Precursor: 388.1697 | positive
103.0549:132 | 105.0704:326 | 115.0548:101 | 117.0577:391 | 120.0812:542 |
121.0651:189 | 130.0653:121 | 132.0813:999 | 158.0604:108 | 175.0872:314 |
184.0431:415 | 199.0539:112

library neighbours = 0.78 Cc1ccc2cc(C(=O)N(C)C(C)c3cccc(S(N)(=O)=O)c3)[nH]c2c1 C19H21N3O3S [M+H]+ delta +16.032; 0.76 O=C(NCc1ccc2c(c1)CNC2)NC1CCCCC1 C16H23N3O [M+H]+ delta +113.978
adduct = [M+H]+
candidate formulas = C20H25N3O3S (+2.0 ppm), C20H22FN3O4 (+7.7 ppm), C13H30N3O6PS (+8.1 ppm); 94 CHNOPSFCl formulas within 10 ppm
formula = C20H25N3O3S
fragments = 184.0431 C8H10NO2S+; 132.0813 C9H10N+; 120.0812 C8H10N+; 117.0577 C8H7N+; 105.0704 C8H9+
smiles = Cc1cc(S(N)(=O)=O)ccc1CNC(=O)N1CC(C)(C)C1c1ccccc1
instrument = Bruker timsTOF Pro 2
collision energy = 40 eV
ccs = 196.1
